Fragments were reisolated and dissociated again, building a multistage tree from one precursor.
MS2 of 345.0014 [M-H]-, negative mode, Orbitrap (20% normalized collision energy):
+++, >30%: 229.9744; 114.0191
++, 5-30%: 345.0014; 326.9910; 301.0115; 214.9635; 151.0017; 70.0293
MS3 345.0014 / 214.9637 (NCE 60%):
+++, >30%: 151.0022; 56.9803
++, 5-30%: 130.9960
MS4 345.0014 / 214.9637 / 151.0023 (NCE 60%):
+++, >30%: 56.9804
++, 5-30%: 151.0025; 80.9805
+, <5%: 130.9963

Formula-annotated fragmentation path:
C12H10FN2O5S2-, minus C4H6N2O3 gives C8H4FO2S2-, minus O2S gives C8H4FS-
{"formula": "C12H11FN2O5S2", "name": "(2S)-3-carbamoyl-2-(5-fluoro-1-benzothiophene-2-sulfonamido)propanoic acid", "smiles": "NC(=O)CC(NS(=O)(=O)c1cc2cc(F)ccc2s1)C(=O)O"}
